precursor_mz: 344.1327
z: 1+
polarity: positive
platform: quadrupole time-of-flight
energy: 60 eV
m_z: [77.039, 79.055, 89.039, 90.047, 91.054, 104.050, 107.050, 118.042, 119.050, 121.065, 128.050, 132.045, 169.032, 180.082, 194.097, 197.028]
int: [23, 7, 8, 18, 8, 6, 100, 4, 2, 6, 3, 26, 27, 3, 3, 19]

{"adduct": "[M+H]+", "formula": "C19H21NO3S", "smiles": "Cc1ccc(S(C)(=O)=O)cc1C(=O)N1CCCCc2ccccc21"}
